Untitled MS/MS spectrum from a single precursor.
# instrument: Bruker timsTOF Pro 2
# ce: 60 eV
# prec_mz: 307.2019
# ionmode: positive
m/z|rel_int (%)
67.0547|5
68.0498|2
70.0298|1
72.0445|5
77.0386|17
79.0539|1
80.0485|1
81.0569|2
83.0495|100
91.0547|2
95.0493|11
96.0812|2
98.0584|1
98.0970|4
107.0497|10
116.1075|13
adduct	[M+H]+
neutral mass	306.1943
precursor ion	C17H27N2O3+
fragments	116.1075 C6H14NO+, 107.0497 C7H7O+, 95.0493 C6H7O+, 83.0495 C5H7O+, 77.0386 C6H5+
diagnostic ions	77.0386 = phenyl
formula	C17H26N2O3
rdbe	6
groups	urea, benzene ring
smiles	CC(NC(=O)N(C)CC1CCOC1)C(C)Oc1ccccc1
